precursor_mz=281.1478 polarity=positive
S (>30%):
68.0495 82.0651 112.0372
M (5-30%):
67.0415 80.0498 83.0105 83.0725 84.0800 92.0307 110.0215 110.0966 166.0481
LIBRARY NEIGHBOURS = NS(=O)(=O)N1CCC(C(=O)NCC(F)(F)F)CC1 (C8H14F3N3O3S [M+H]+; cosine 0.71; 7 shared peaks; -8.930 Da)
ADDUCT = [M+H]+
CANDIDATE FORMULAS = C15H21FN2S (-1.5 ppm), C12H19F3N2O2 (+2.4 ppm), C10H16N8O2 (+3.2 ppm), C12H22F2N2OS (-5.6 ppm); 14 CHNOPSFCl formulas within 10 ppm
FORMULA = C12H19F3N2O2
FRAGMENTS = 112.0372 C3H5F3N+, 110.0215 C3H3F3N+, 83.0725 C5H9N+, 82.0651 C5H8N+, 68.0495 C4H6N+
DIAGNOSTIC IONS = 84.0800 = tetrahydropyridinium (piperidine type)
SMILES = COC1CCCN(C2CCN(CC(F)(F)F)C2=O)C1
INSTRUMENT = Bruker timsTOF Pro 2
COLLISION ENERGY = 60 eV
CCS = 156.0
